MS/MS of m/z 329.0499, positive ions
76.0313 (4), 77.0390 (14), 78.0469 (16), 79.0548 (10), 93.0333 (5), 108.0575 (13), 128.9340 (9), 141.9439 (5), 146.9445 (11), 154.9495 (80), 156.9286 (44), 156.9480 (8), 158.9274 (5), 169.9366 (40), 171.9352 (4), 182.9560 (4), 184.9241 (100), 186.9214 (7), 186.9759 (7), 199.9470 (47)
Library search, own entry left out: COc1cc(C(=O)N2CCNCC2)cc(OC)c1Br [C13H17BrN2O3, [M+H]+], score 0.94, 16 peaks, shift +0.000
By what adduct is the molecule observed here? [M+H]+
What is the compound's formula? C13H17BrN2O3
Hallmark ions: 77.0390 = phenyl
Which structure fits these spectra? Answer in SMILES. COc1cc(C(=O)N2CCC(N)C2)cc(OC)c1Br
Instrument: Bruker timsTOF Pro 2
CE: 60 eV
Collision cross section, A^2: 168.0
